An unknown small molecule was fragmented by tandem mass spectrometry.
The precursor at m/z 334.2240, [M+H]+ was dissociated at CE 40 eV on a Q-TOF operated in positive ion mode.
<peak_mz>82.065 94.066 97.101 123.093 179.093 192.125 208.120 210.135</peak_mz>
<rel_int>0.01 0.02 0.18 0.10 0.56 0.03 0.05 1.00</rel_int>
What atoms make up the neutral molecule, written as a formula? C17H27N5O2. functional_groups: amide; piperidine. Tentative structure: CNC(=O)c1nc(C2CCN(C(=O)C3CCC(C)(C)C3)CC2)n[nH]1.
